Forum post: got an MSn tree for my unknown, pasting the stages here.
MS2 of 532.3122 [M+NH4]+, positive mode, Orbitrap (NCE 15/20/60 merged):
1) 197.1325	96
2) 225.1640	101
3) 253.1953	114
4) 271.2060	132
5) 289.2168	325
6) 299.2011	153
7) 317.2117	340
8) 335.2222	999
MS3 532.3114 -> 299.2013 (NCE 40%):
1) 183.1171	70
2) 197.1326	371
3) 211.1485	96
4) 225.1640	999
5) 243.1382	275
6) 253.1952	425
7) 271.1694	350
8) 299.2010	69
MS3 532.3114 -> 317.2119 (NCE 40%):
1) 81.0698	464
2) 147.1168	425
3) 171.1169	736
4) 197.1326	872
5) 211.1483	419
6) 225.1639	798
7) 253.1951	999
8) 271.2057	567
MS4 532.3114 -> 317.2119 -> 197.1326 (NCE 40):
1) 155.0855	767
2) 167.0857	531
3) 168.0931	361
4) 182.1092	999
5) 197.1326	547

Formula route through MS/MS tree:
C26H46NO10+ -(C6H19NO8)-> C20H27O2+
C26H46NO10+ -(C6H17NO7)-> C20H29O3+ -(C5H12O3)-> C15H17+
Q: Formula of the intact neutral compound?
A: C26H42O10
Q: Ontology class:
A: Fatty acyl glycosides
Q: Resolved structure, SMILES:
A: CC1(CCOC2OC(CO)C(O)C(O)C2O)CCC23OC2(C1)C(O)CC1C(C)(C(=O)O)CCCC13C
